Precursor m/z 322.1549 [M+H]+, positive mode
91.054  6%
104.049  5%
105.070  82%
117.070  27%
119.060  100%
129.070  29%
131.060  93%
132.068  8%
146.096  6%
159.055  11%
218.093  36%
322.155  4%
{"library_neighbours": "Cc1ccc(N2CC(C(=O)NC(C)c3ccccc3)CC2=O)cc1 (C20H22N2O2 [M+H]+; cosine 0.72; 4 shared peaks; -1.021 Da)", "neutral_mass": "321.1477", "candidate_formulas": "C19H19N3O2 (-0.3 ppm), C10H21FN7O2P (-0.7 ppm), C13H25Cl2N5 (-3.4 ppm), C12H16FN9O (+4.5 ppm); 17 CHNOPSFCl formulas within 5 ppm", "formula": "C19H19N3O2", "smiles": "c12ccccc1ncn2CC(=O)NCC1Cc2ccccc2CO1", "instrument": "Orbitrap ID-X", "collision_energy": "NCE 60%"}
